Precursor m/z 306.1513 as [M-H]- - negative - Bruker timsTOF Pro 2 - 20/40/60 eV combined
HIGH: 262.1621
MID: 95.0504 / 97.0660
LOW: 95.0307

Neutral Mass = 307.1584
Candidate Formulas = C17H22FNO3 (+0.7 ppm), C11H23FN5O2P (+4.0 ppm), C15H22ClN5 (+7.2 ppm), C15H19F2N5 (-7.4 ppm); 21 CHNOPSFCl formulas within 10 ppm
Formula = C17H22FNO3
Neutral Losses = CO2 (carbon dioxide) to 262.1621
Name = rac-2-[(4aR,8aR)-4a-hydroxy-decahydroisoquinolin-2-yl]-2-(4-fluorophenyl)acetic acid
Smiles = O=C(O)C(c1ccc(F)cc1)N1CCC2(O)CCCCC2C1
